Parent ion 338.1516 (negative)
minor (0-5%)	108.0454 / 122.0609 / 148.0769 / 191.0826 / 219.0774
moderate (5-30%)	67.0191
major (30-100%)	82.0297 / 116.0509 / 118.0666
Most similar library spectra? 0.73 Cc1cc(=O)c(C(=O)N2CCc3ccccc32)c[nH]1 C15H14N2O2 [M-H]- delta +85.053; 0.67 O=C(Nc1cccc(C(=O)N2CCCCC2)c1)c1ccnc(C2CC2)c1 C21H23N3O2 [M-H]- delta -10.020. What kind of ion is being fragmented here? [M-H]-. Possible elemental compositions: C19H21N3O3 (+1.7 ppm), C9H19F6N7 (-5.1 ppm), C12H18FN9O2 (+6.3 ppm); 43 CHNOPSFCl formulas within 10 ppm. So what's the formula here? C19H21N3O3. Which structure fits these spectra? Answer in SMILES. Cc1onc(C2CC2)c1C(=O)NC(C)C(=O)N1CCc2ccccc21. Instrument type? Bruker timsTOF Pro 2. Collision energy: 40 eV. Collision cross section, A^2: 183.6.
